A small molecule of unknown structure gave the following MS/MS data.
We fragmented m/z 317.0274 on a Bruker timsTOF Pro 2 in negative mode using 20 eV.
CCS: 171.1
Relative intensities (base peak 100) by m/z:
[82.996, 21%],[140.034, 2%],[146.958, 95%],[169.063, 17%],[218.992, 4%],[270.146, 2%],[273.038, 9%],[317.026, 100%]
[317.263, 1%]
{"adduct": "[M-H]-", "neutral_losses": "CO2 (carbon dioxide) to 273.038", "formula": "C11H14N2O5S2", "groups": "carboxylic acid; amide; sulfonamide; thiophene", "smiles": "O=C(CNS(=O)(=O)c1cccs1)NC1CC(C(=O)O)C1"}
